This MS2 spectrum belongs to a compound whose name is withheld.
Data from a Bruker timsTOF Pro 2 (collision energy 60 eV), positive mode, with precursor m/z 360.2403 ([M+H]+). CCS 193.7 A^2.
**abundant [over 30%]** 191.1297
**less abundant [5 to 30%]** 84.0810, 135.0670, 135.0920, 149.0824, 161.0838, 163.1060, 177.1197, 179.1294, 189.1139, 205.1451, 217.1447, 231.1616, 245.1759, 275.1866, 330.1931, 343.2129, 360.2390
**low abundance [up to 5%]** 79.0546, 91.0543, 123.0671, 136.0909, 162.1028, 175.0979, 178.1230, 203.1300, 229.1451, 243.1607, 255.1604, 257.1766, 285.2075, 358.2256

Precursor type [M+H]+; M(neutral) = 360.2403 - 1.0073 = 359.2330 Da.
Within 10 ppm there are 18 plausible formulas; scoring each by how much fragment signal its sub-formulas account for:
C17H34N3O3P -2.1 ppm, 90%
C19H29N5O2 +2.5 ppm, 97%
C18H34ClN3O2 -2.6 ppm, 80%
C18H33NO6 +6.2 ppm, 81%
Preferred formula C19H29N5O2 -- +2.5 ppm, RDBE 8, strongest fragment support.
Fragment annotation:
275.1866 C15H23N4O+, loss of C4H7NO
245.1759 C14H21N4+, loss of C5H9NO2
217.1447 C12H17N4+, loss of C7H13NO2
205.1451 C11H17N4+, loss of C8H13NO2
191.1297 C10H15N4+, loss of C9H15NO2
179.1294 C9H15N4+, loss of C10H15NO2
135.0920 C8H11N2+, loss of C11H19N3O2
Output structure NC(=O)C1CCOC1C1CCN(c2cc(N3CCCCC3)ncn2)CC1, formula C19H29N5O2.
